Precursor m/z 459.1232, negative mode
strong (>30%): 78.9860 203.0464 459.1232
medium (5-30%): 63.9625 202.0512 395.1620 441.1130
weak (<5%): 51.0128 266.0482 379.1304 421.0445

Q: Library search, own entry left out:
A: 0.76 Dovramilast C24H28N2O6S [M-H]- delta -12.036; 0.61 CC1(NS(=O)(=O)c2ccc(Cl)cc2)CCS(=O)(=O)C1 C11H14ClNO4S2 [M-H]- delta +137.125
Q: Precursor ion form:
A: [M-H]-
Q: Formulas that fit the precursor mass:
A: C22H24N2O7S (+0.1 ppm), C21H22FN4O5P (-1.5 ppm), C17H27F3N2O5S2 (-1.9 ppm), C19H29F4O2PS2 (+4.8 ppm); 172 CHNOPSFCl formulas within 5 ppm
Q: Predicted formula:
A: C22H24N2O7S
Q: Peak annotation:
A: 203.0464 C10H7N2O3-, 202.0512 C11H8NO3-, 78.9860 CH3O2S-
Q: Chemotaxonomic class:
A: Isoindolines
Q: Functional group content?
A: amide, imide, sulfone, methoxy, benzene ring
Q: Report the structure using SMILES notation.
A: O=C(C)Nc1cccc2c1C(=O)N(C(CS(C)(=O)=O)c1ccc(OC)c(OCC)c1)C2=O
Q: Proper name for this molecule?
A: Apremilast
Q: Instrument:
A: Orbitrap ID-X
Q: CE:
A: 20% (normalized)
